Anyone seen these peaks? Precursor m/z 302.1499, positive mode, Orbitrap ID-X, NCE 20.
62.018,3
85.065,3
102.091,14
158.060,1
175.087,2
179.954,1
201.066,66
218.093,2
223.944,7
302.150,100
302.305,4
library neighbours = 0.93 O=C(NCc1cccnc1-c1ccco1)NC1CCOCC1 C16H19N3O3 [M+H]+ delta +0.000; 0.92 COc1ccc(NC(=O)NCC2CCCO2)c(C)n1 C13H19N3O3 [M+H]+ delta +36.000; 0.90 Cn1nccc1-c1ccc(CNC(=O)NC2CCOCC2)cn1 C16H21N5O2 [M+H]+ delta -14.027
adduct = [M+H]+
neutral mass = 301.1426
candidate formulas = C16H19N3O3 (-0.1 ppm), C11H20ClN7O (+2.8 ppm), C13H20FN3O4 (-3.9 ppm); 14 CHNOPSFCl formulas within 5 ppm
formula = C16H19N3O3
fragments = 201.066 C11H9N2O2+, 102.091 C5H12NO+, 85.065 C5H9O+
smiles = O=C(NCc1cncc(-c2ccoc2)c1)NC1CCOCC1
